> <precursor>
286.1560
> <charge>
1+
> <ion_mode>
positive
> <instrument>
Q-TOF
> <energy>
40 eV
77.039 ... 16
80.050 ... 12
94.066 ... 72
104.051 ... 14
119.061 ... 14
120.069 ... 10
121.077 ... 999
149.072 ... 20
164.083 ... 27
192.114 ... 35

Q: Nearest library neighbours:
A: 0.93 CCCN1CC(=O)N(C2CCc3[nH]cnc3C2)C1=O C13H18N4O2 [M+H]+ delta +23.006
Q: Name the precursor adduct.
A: [M+H]+
Q: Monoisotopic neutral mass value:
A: 285.1477
Q: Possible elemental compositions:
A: C11H22F3N3S (+0.2 ppm), C9H19N9S (+1.1 ppm), C16H19N3O2 (+3.5 ppm); 20 CHNOPSFCl formulas within 10 ppm
Q: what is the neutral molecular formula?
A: C16H19N3O2
Q: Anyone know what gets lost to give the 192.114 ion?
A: C6H6O
Q: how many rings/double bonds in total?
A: 9
Q: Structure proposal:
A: O=C(NCCOc1ccccc1)C1CCCc2[nH]ncc21
